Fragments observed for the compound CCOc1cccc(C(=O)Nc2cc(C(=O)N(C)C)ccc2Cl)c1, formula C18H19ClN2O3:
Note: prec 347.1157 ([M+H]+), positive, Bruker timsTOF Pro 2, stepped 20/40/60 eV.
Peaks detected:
302.059 100
266.082 76
347.117 66
149.060 33
238.087 21
121.066 19
210.056 17
238.052 13
91.018 11
77.039 9
121.029 8
91.055 7
93.034 7
311.139 6
72.045 6
274.027 5
Collision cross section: 190.9
